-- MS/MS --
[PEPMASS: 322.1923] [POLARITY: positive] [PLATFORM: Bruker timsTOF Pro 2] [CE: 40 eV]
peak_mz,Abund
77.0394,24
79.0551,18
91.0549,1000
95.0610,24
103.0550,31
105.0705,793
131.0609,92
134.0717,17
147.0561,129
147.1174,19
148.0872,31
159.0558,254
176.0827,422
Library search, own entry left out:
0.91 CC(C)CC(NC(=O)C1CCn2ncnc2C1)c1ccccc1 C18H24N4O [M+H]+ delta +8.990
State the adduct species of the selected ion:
[M+H]+
Formula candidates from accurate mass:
C20H23N3O (+2.8 ppm), C19H28ClNO (-2.9 ppm), C12H24F5N3O (+3.3 ppm), C10H21F2N9O (+4.1 ppm), C15H23F4N3 (+6.9 ppm); 16 CHNOPSFCl formulas within 10 ppm
So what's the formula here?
C20H23N3O
Which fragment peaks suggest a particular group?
91.0549 = benzyl/tropylium, 77.0394 = phenyl
Degree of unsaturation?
11
functional_groups:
secondary amine; benzene ring; pyridine; pyrimidine
Report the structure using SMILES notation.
CC(C)(C)C(NCc1cc(=O)n2ccccc2n1)c1ccccc1
